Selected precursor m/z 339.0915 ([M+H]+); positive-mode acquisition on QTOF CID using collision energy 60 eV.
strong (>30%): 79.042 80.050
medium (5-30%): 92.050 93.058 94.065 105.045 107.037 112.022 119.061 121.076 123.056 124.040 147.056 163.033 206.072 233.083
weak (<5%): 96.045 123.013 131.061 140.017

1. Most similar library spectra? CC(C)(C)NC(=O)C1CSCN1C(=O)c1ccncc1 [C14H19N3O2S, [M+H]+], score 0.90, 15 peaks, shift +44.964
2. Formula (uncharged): C17H14N4O2S
3. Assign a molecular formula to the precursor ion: C17H15N4O2S+
4. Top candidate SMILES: N#Cc1ccc(NC(=O)C2CSCN2C(=O)c2ccncc2)cc1
5. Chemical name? N-(4-cyanophenyl)-3-(pyridine-4-carbonyl)-1,3-thiazolidine-4-carboxamide
